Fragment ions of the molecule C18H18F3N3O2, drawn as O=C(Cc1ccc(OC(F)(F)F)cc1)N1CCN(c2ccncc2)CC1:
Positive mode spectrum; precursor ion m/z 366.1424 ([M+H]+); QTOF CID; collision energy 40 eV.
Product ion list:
S [>30%]: 121.0763 [C7H9N2+], 164.1187 [C9H14N3+], 272.0894 [C13H13F3NO2+], 366.1428 [C18H19F3N3O2+]. M [5-30%]: 70.0656 [C4H8N+], 93.0573 [C6H7N+], 95.0606 [C5H7N2+], 107.0607 [C6H7N2+], 108.0684 [C6H8N2+], 175.0366 [C8H6F3O+], 201.0521. W [<5%]: 163.1104.
